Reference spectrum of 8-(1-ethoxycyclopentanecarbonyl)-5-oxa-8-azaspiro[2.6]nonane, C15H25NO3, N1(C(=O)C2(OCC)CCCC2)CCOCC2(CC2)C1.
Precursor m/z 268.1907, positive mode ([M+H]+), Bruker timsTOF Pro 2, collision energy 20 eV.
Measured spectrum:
222.150 100
113.097 85
126.092 62
128.108 42
138.092 40
85.065 33
95.050 31
268.191 22
139.076 16
194.155 14
154.087 12
184.134 10
156.103 10
110.096 7
67.055 4
70.030 2
